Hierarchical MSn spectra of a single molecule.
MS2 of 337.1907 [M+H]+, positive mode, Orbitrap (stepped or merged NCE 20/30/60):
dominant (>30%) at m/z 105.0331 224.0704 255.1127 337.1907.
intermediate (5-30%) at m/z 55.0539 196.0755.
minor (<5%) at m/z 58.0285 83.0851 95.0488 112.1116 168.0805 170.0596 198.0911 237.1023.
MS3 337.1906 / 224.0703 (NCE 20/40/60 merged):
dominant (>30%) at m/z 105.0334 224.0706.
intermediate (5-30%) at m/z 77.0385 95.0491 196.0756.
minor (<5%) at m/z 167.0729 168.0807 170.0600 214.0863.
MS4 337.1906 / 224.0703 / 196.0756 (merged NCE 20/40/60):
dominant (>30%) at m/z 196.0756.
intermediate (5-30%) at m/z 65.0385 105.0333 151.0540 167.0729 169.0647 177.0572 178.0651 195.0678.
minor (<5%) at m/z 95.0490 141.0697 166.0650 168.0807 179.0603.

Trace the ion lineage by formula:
C21H25N2O2+, minus C7H15N gives C14H10NO2+, minus CO gives C13H10NO+
formula: C21H24N2O2
smiles: CN(C(=O)c1cccc(NC(=O)c2ccccc2)c1)C1CCCCC1
